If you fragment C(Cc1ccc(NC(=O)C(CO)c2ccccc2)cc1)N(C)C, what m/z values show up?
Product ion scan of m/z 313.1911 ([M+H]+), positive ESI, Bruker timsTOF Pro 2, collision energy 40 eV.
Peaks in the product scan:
SMALL PEAKS: 77.039 [C6H5+] 91.055 [C7H7+] 118.065 [C8H8N+] 146.060 [C9H8NO+] 222.128 [C16H16N+] | MID-SIZE PEAKS: 103.055 [C8H7+] 121.065 [C8H9O+] | BIG PEAKS: 120.081 [C8H10N+]
